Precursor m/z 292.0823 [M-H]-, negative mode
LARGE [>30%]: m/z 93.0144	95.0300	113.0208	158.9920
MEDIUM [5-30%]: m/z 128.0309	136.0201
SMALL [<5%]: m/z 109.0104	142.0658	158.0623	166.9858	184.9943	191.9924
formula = C12H17F2NO3S
rdbe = 4
name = 2,3-difluoro-N-(2-methoxy-3-methylbutyl)benzene-1-sulfonamide
smiles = C(NS(=O)(=O)c1cccc(F)c1F)C(OC)C(C)C
instrument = Bruker timsTOF Pro 2
collision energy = 40 eV
ccs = 162.5
